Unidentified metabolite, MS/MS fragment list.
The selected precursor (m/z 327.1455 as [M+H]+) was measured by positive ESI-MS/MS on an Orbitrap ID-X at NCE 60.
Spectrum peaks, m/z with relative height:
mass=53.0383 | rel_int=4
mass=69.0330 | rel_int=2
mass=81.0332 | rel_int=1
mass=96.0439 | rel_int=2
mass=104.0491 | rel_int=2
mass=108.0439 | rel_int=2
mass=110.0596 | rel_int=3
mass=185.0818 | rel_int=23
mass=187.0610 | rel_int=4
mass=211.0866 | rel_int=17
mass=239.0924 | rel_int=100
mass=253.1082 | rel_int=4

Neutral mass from [M+H]+: 327.1455 - 1.0073 = 326.1382 Da.
Filtering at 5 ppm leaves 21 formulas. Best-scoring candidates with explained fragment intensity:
C17H18N4O3 +1.0 ppm, 100%
C13H23FO8 +1.6 ppm, 83%
C9H22N6O5S +3.0 ppm, 98%
C12H19ClN8O +3.6 ppm, 84%
C11H19N8O2P +4.2 ppm, 100%
Tied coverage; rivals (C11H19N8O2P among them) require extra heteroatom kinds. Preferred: C17H18N4O3, +1.0 ppm, RDBE 11.
Fragment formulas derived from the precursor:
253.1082 C14H13N4O+, loss of C3H6O2 (methyl acetate or propionic acid)
239.0924 C13H11N4O+, loss of C4H8O2
187.0610 C9H7N4O+, loss of C8H12O2
185.0818 C10H9N4+, loss of C7H10O3
53.0383 C4H5+, loss of C13H14N4O3
Likely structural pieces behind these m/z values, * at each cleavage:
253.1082 *CCc1c(C)nc2nc(-c3ccccc3)[nH]n2c1=O
239.0924 *Cc1c(C)nc2nc(-c3ccccc3)[nH]n2c1=O
The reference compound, c1cccc(-c2nc3nc(C)c(CCC(=O)OCC)c(=O)n3[nH]2)c1, has the formula C17H18N4O3.
